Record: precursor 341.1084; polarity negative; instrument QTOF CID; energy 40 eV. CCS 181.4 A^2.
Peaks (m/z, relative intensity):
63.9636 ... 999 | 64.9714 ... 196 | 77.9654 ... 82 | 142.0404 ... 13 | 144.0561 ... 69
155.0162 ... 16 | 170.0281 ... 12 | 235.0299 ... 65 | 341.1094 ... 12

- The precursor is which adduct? [M-H]-
- Predicted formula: C17H18N4O2S
- Write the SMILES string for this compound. CC(NS(=O)(=O)Cc1ccccc1)c1ccc(-n2cncn2)cc1
